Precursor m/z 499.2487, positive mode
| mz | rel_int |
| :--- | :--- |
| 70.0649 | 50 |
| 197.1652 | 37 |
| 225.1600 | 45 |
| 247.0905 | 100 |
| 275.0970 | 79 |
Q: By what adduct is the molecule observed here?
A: [M+H]+
Q: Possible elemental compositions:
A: C25H40ClN2O4P (0.0 ppm), C25H34N6O3S (+0.2 ppm), C21H38F3N4O2PS (+1.8 ppm), C22H33ClF2N8O (-4.0 ppm), C18H39N6O6PS (+5.0 ppm); 120 CHNOPSFCl formulas within 5 ppm
Q: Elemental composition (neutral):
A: C25H34N6O3S
Q: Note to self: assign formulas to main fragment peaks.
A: 275.0970 C13H15N4OS+; 225.1600 C12H21N2O2+; 197.1652 C11H21N2O+; 70.0649 C4H8N+
Q: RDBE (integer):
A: 12
Q: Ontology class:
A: Amino acids, peptides, and analogues
Q: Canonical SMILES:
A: CNC(C)C(=O)NC(C(=O)N1CCCC1C(=O)Nc1snnc1-c1ccccc1)C1CCCCC1
Q: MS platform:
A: Orbitrap ID-X
Q: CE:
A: NCE 15%
